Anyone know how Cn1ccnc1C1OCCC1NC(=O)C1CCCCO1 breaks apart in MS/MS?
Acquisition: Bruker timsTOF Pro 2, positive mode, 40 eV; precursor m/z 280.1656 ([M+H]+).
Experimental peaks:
mz <- c(150.103, 85.065, 151.087, 138.103, 168.114, 123.093, 83.061, 234.160)
intensity <- c(1.000, 0.585, 0.447, 0.358, 0.330, 0.295, 0.120, 0.119)
label <- c("C8H12N3+", "C5H9O+", "C8H11N2O+", "C7H12N3+", "C8H14N3O+", "C7H11N2+", "C4H7N2+", "C13H20N3O+")
